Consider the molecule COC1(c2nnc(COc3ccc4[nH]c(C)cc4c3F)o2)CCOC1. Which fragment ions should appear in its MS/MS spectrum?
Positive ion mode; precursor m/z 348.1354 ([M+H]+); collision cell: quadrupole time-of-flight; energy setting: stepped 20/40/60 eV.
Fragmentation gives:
97.0292  32, 136.0564  19 C8H7FN+, 151.0509  41, 164.0515  74 C9H7FNO+, 165.0590  100 C9H8FNO+, 173.0517  16, 178.0669  54 C10H9FNO+, 316.1094  74 C16H15FN3O3+
CCS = 180.1
